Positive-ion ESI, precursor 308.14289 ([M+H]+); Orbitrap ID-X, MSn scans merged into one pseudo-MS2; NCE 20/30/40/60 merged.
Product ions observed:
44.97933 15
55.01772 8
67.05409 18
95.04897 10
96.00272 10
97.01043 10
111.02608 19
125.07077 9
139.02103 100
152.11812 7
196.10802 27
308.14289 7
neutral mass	307.1354
precursor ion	C15H22N3O2S+
fragments	196.10802 C9H14N3O2+; 139.02103 C7H7OS+; 111.02608 C6H7S+; 95.04897 C6H7O+; 67.05409 C5H7+
formula	C15H21N3O2S
rdbe	7
groups	amide, urea, piperidine, thiophene
smiles	CCc1ccsc1C(=O)N1CCC(N2CCNC2=O)CC1
